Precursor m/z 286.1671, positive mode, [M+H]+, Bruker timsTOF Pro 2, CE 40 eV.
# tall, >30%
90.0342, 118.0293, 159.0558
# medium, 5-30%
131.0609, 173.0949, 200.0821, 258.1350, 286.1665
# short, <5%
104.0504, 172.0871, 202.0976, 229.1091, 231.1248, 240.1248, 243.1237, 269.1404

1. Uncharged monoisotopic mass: 285.1590
2. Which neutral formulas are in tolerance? C13H24N3O2P (-2.8 ppm), C15H19N5O (+3.0 ppm), C10H25FN3O3P (-6.8 ppm), C11H25ClFN3O2 (-7.4 ppm), C12H25F2NO2S (+8.5 ppm); 14 CHNOPSFCl formulas within 10 ppm
3. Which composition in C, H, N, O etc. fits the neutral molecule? C15H19N5O
4. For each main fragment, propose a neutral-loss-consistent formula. 258.1350 C13H16N5O+, 229.1091 C12H13N4O+, 200.0821 C11H10N3O+, 159.0558 C9H7N2O+, 131.0609 C8H7N2+, 118.0293 C7H4NO+, 90.0342 C6H4N+
5. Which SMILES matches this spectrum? n1(-c2ccc(C(=O)N3CCC(N)C3)cc2)nc(C)nc1C
6. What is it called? (3R)-1-[4-(3,5-dimethyl-1H-1,2,4-triazol-1-yl)benzoyl]pyrrolidin-3-amine
